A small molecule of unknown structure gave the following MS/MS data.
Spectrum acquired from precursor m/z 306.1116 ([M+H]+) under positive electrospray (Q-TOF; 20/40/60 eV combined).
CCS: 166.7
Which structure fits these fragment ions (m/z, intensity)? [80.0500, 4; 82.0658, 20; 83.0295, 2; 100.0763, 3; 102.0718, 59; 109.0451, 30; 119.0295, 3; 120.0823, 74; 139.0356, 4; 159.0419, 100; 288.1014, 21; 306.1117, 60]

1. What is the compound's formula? C14H15F4NO2
2. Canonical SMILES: O=C(Cc1ccc(C(F)(F)F)cc1)N1CC(F)CC1CO
